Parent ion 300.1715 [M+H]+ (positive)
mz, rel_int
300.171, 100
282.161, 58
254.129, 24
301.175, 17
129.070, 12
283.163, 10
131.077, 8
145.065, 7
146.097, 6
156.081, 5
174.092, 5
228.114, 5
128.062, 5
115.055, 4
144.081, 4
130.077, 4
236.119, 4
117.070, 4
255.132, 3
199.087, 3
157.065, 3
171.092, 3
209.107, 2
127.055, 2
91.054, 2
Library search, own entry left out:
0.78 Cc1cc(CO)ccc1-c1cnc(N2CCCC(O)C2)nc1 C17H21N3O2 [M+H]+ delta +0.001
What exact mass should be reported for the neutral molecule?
299.1634
So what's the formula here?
C17H21N3O2
Peak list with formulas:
282.161 C17H20N3O+; 254.129 C15H16N3O+; 236.119 C15H14N3+; 228.114 C13H14N3O+; 199.087 C12H11N2O+
Count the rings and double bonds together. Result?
9
Propose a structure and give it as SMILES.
c1(C)ccc(-c2cnc(N3CCCC(O)C3)nc2)c(CO)c1
Instrument:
Bruker timsTOF Pro 2
Which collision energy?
20/40/60 eV combined
Collision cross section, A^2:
173.2
